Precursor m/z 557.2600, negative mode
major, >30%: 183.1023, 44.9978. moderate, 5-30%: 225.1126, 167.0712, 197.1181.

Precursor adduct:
[M+HCOO]-
Suggest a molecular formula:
C26H40O10
What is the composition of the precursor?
C27H41O12-
Assign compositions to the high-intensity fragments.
225.1126 C12H17O4-; 197.1181 C11H17O3-; 183.1023 C10H15O3-; 167.0712 C9H11O3-; 44.9978 CHO2-
Based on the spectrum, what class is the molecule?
Lipids and lipid-like molecules > Saccharolipids
Metabolite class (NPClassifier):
Terpenoids; Sesquiterpenoids; Germacrane sesquiterpenoids
Candidate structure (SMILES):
CC(C)(O)C1CC=C(C(=O)OCC2OC(OC(=O)C3=CCC(C(C)(C)O)CC3)C(O)C(O)C2O)CC1
Identified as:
Cuniloside B
Natural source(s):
Eucalyptus globulus, Eucalyptus polybractea, Eucalyptus froggattii and 2 more
Which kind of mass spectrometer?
Orbitrap ID-X
Collision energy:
NCE 30%
